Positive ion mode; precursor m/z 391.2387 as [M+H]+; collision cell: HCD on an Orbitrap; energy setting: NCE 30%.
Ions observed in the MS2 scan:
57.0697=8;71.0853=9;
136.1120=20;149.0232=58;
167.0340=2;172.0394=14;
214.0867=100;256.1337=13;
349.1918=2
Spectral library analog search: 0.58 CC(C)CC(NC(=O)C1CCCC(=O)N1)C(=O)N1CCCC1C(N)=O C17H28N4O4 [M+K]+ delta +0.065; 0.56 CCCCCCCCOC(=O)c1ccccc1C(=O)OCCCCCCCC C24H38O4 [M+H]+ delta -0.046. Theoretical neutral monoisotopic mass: 390.2307. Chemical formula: C25H30N2O2. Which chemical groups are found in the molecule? amide; phenol; nitrile; benzene ring. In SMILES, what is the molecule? CC(C)c1cc(C=C(C#N)C(=O)NCCCc2ccccc2)cc(C(C)C)c1O.
